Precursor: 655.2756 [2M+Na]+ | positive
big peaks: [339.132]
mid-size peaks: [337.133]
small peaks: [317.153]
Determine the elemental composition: C17H20N2O4
Instrument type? Bruker timsTOF Pro 2
Which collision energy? 20 eV
Collision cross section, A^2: 239.9
